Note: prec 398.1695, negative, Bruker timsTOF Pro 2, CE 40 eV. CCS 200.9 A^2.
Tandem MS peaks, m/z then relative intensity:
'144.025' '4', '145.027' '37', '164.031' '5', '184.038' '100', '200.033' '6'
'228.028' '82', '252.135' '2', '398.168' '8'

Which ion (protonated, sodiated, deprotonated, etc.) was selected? [M-H]-. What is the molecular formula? C19H24F3N3O3. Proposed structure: O=C(NCC(=O)N1CCC(CN2CCOCC2)C1)c1ccc(C(F)(F)F)cc1. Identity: N-(2-{3-[(morpholin-4-yl)methyl]pyrrolidin-1-yl}-2-oxoethyl)-4-(trifluoromethyl)benzamide.
